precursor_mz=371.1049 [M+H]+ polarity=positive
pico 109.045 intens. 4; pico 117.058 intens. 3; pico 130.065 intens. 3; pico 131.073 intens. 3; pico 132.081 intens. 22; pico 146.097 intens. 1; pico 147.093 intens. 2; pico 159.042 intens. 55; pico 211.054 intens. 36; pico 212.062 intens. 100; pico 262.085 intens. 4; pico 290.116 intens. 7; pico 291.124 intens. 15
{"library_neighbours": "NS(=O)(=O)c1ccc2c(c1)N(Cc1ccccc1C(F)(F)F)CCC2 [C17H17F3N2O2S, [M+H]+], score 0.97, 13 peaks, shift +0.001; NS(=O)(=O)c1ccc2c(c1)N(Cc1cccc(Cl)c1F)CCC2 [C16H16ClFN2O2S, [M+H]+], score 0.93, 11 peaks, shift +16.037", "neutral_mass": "370.0963", "formula": "C17H17F3N2O2S", "fragments": "291.124 C17H16F3N+, 290.116 C17H15F3N+, 159.042 C8H6F3+, 132.081 C9H10N+, 109.045 C7H6F+", "rdbe": "9", "smiles": "NS(=O)(=O)c1ccc2c(c1)N(Cc1ccc(C(F)(F)F)cc1)CCC2", "instrument": "Bruker timsTOF Pro 2", "collision_energy": "40 eV", "ccs": "183.3"}
